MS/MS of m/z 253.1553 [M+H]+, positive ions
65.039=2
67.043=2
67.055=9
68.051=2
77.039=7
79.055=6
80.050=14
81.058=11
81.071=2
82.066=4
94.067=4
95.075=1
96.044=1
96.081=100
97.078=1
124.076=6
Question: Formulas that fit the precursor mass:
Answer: C10H21FN2O4 (-2.0 ppm), C13H20N2O3 (+2.5 ppm), C11H17FN6 (-7.3 ppm), C13H20F4 (-8.3 ppm); 10 CHNOPSFCl formulas within 10 ppm
Question: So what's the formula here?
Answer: C13H20N2O3
Question: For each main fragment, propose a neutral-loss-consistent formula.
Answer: 96.081 C6H10N+; 81.058 C5H7N+; 80.050 C5H6N+
Question: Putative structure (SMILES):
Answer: NC(=O)CC1(O)CCCN(C(=O)C2CC=CC2)C1
Question: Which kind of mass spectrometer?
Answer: Bruker timsTOF Pro 2
Question: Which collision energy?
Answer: 60 eV
Question: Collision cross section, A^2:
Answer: 154.6
